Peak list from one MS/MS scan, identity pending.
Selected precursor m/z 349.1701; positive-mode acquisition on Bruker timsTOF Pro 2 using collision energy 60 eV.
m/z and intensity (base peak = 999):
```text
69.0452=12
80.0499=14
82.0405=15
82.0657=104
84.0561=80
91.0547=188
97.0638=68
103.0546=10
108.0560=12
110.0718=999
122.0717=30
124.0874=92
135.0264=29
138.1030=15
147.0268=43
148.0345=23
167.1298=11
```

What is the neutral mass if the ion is [M+H]+? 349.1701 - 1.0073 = 348.1628 Da.
Elemental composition C17H24N4O2S (+2.4 ppm, RDBE 8), picked from 55 formulas within 10 ppm.
Explained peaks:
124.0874 C6H10N3+, loss of C11H15NO2S
110.0718 C5H8N3+, loss of C12H17NO2S
91.0547 C7H7+, loss of C10H18N4O2S; benzyl/tropylium
84.0561 C3H6N3+, loss of C14H19NO2S
82.0657 C5H8N+, loss of C12H17N3O2S
Q: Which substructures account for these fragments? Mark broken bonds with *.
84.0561 *c1nncn1C
82.0657 *C1CCN(*)CC1
Identification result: 4-(4-methyl-4H-1,2,4-triazol-3-yl)-1-[2-(propan-2-yl)benzenesulfonyl]piperidine (C17H24N4O2S) with SMILES CC(C)c1ccccc1S(=O)(=O)N1CCC(c2nncn2C)CC1.
